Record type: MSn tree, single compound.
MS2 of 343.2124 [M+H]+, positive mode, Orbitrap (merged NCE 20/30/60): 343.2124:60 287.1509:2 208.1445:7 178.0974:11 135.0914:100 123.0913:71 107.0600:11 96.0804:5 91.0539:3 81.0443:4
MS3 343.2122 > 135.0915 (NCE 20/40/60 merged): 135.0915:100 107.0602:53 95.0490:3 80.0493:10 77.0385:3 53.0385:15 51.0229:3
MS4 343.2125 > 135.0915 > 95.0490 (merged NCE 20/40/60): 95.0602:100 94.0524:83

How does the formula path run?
C19H27N4O2+ -(C11H16N2O2)-> C8H11N2+
Determine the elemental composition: C19H26N4O2
Which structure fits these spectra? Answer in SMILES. CCCCOc1ccc(NC(=O)NCc2cnn3c2CCCC3)cc1
